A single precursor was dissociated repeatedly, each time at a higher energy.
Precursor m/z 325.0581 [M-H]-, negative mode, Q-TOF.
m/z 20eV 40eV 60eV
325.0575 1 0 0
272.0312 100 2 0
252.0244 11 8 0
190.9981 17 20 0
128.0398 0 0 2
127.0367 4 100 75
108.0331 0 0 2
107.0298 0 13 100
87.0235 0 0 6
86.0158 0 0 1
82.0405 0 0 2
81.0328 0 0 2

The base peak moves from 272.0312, C10H8F2N3O2S-, at the lowest energy to 107.0298, C7H4F-, at the highest.
1. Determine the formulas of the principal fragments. 272.0312 C10H8F2N3O2S-; 252.0244 C10H7FN3O2S-; 190.9981 C7H5F2O2S-; 127.0367 C7H5F2-; 107.0298 C7H4F-
2. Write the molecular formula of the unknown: C13H12F2N4O2S
3. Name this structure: N-[1-(2-cyanoethyl)-1H-pyrazol-3-yl]-2,5-difluoro-4-methylbenzene-1-sulfonamide
4. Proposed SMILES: Cc1cc(F)c(S(=O)(=O)Nc2ccn(CCC#N)n2)cc1F
